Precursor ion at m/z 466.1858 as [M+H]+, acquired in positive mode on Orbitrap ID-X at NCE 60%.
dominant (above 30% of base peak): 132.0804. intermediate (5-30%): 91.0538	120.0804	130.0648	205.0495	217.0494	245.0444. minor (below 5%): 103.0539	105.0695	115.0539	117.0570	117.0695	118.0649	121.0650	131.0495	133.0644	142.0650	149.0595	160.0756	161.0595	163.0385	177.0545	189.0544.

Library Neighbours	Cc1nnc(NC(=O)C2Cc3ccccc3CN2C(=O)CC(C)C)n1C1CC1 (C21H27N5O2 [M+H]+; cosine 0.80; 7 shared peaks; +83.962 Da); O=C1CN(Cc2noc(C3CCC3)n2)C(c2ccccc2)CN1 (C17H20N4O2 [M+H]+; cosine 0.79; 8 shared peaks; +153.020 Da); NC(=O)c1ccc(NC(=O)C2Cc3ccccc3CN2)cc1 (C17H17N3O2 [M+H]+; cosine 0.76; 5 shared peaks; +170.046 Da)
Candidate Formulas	C24H29F2NO4S (0.0 ppm), C26H27NO7 (-0.5 ppm), C19H32F5NO2S2 (-2.0 ppm), C17H36ClNO9S (-3.0 ppm), C21H28ClF4N3O2 (-4.5 ppm); 110 CHNOPSFCl formulas within 5 ppm
Formula	C26H27NO7
Precursor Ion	C26H28NO7+
Fragments	217.0494 C12H9O4+; 205.0495 C11H9O4+; 132.0804 C9H10N+; 130.0648 C9H8N+; 120.0804 C8H10N+
Groups	carboxylic acid; amide; benzene ring
Smiles	Cc1cc(=O)oc2c3c(cc(OCC(=O)NC(Cc4ccccc4)C(=O)O)c12)OC(C)(C)CC3
